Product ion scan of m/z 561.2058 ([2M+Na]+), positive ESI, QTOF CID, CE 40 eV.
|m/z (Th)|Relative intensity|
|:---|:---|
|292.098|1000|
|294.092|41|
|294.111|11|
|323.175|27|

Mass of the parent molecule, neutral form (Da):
269.1086
Neutral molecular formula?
C13H19NO3S
What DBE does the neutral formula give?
5
